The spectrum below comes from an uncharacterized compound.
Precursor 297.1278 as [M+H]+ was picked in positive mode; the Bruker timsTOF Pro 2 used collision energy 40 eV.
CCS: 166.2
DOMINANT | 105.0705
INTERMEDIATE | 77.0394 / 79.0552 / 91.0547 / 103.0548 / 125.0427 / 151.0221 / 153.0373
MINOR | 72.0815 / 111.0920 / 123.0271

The [M+H]+ assignment implies a neutral mass of 297.1278 - 1.0073 = 296.1205 Da.
Within 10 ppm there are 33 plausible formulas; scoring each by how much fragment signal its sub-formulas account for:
C14H20N2O3S +3.6 ppm, 100%
C12H17FN6S -4.8 ppm, 100%
C11H16N6O4 -9.4 ppm, 100%
Tied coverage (C14H20N2O3S / C11H16N6O4). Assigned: C14H20N2O3S | +3.6 ppm | RDBE 6
So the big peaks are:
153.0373 C8H9OS+, loss of C6H12N2O2
125.0427 C7H9S+, loss of C7H12N2O3
105.0705 C8H9+, loss of C6H12N2O3S
103.0548 C8H7+, loss of C6H14N2O3S
91.0547 C7H7+, loss of C7H14N2O3S
79.0552 C6H7+, loss of C8H14N2O3S
77.0394 C6H5+, loss of C8H16N2O3S; phenyl
Rough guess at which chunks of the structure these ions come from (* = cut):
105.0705 *c1cc(C)ccc1C
103.0548 *c1cc(C)ccc1C
Candidate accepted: Cc1ccc(C)c(S(=O)(=O)NC2C(=O)NCC2(C)C)c1, C14H20N2O3S.
